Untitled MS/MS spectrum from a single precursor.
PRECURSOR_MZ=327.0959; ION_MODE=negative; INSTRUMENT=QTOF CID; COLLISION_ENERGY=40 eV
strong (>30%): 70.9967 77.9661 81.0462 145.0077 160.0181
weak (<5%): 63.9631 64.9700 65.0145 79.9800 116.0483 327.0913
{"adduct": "[M-H]-", "neutral_mass": "328.1028", "precursor_ion": "C13H19N4O2S2-", "fragments": "160.0181 C4H6N3O2S-; 145.0077 C4H5N2O2S-; 81.0462 C4H5N2-; 77.9661 NO2S-; 64.9700 HO2S-", "formula": "C13H20N4O2S2", "rdbe": "6", "groups": "sulfonamide; pyrazole; thiazole", "smiles": "Cn1cc(S(=O)(=O)NCCc2csc(C(C)(C)C)n2)cn1", "name": "N-[2-(2-tert-butyl-1,3-thiazol-4-yl)ethyl]-1-methyl-1H-pyrazole-4-sulfonamide"}
